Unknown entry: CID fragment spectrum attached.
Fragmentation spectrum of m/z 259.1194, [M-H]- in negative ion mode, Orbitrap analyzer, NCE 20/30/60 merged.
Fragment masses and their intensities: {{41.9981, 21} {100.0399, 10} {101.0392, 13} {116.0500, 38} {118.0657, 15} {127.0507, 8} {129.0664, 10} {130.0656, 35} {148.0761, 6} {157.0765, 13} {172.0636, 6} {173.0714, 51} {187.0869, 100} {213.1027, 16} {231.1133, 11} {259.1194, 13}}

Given [M-H]-, one obtains M = 259.1194 + 1.0073 = 260.1267 Da.
Neutral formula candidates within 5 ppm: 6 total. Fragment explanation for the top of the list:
C8H17ClN8 +0.8 ppm, 6%
C13H16N4O2 -2.5 ppm, 100%
C8H16F4N4O +2.5 ppm, 18%
C12H20O6 +2.6 ppm, 0%
C13H16N4O2 explains the most fragment signal, so it is taken as the formula (-2.5 ppm, 8 rings plus double bonds).
Can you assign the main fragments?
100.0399 C4H6NO2-, loss of C9H9N3
41.9981 CNO-, loss of C12H15N3O; cyanate
Spectrum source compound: CC(O)CNC(=O)Cn1cc(-c2ccccc2)nn1, C13H16N4O2.
